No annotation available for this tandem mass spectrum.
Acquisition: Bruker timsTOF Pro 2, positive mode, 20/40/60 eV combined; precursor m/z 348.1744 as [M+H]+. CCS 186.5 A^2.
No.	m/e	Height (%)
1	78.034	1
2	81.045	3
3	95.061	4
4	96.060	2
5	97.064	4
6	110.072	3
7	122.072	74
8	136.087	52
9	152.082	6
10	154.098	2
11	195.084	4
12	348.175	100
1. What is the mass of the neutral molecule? 347.1667
2. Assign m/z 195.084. C11H15OS+
3. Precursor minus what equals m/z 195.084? C7H11N3O
4. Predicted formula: C18H25N3O2S
5. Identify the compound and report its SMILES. Cc1ccc(C(C)(C)C)cc1S(=O)(=O)Cc1nnc(C)n1C1CC1
